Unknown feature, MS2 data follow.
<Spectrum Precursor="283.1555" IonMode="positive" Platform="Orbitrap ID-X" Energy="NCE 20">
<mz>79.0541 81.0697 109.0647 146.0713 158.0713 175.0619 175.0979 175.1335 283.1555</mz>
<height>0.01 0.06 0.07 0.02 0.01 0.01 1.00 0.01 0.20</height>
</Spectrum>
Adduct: [M+H]+
Neutral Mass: 282.1481
Precursor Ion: C16H19N4O+
Fragments: 175.0979 C9H11N4+; 109.0647 C7H9O+; 81.0697 C6H9+
Formula: C16H18N4O
Groups: amide; benzene ring
Smiles: O=C(NCc1nncn1-c1ccccc1)C1CC12CCC2
